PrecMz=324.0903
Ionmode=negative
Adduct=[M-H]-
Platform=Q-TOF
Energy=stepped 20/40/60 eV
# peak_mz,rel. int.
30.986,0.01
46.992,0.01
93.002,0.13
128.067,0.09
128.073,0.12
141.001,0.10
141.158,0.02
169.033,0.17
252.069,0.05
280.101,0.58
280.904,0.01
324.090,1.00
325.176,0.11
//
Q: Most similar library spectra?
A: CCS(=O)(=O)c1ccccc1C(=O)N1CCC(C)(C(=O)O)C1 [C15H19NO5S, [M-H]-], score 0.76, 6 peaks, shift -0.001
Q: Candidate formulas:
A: C8H14ClF2N9O (-0.7 ppm), C15H19NO5S (-2.5 ppm), C13H13F2N5O3 (-3.3 ppm); 53 CHNOPSFCl formulas within 10 ppm
Q: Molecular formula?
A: C15H19NO5S
Q: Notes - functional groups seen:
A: carboxylic acid, amide, sulfone, benzene ring, piperidine
Q: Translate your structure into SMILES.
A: CCS(=O)(=O)c1ccccc1C(=O)N1CCCC(C(=O)O)C1
